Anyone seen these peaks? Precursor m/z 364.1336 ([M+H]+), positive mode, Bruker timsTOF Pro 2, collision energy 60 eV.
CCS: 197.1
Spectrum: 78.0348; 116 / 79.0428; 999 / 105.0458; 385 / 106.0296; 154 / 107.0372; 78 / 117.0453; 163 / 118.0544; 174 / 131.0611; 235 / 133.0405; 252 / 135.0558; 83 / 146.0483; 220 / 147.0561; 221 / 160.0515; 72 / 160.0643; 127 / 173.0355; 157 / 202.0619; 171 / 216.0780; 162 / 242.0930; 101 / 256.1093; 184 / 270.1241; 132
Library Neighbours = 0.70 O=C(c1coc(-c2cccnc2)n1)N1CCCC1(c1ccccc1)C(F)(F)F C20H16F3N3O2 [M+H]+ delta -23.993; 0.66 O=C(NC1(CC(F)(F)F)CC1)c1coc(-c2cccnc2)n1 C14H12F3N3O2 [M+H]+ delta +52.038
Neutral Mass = 363.1253
Formula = C17H21N3O4S
Groups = amide, sulfone, pyridine
Smiles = CCC1(CC)CN(C(=O)c2coc(-c3cccnc3)n2)CCS1(=O)=O
Name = 2,2-diethyl-4-[2-(pyridin-3-yl)-1,3-oxazole-4-carbonyl]-1lambda6-thiomorpholine-1,1-dione
